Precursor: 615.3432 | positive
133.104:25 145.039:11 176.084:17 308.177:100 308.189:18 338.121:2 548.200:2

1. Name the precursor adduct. [2M+H]+
2. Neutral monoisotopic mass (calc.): 307.1685
3. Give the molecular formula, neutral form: C19H21N3O
4. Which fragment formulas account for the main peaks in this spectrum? 308.177 C19H22N3O+; 176.084 C9H10N3O+; 145.039 C8H5N2O+
5. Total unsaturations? 11
6. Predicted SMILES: Cc1ccc(CC(C)N(C)C(=O)c2cccc3cn[nH]c23)cc1
7. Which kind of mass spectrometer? Bruker timsTOF Pro 2
8. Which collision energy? stepped 20/40/60 eV
9. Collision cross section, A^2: 230.2
